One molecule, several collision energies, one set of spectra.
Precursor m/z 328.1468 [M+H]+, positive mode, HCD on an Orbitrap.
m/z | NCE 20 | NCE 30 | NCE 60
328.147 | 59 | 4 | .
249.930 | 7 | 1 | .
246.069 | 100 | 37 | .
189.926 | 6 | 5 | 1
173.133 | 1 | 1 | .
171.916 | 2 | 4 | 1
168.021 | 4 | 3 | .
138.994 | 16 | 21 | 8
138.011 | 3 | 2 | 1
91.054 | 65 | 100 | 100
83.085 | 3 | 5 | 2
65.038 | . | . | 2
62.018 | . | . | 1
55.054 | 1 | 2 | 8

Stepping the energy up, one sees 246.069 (C14H13ClNO+) lose its lead to 91.054 (C7H7+).
Which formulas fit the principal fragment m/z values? 246.069 C14H13ClNO+, 138.994 C7H4ClO+, 91.054 C7H7+
Neutral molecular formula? C20H22ClNO
Top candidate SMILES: c1cc(Cl)ccc1C(=O)N(Cc1ccccc1)C1CCCCC1
What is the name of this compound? FPS-ZM1
